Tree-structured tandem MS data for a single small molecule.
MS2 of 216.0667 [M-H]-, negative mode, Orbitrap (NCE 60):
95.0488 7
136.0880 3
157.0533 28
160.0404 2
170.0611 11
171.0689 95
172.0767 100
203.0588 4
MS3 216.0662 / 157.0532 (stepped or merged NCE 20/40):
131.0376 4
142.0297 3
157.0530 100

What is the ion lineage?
C12H10NO3-, minus C2H3O2 gives C10H7NO-
Neutral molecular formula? C12H11NO3
Structure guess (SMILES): Cc1cc(C)c2[nH]cc(C(=O)O)c(=O)c2c1
Identity: 6,8-Dimethyl-4-hydroxyquinoline-3-carboxylic acid
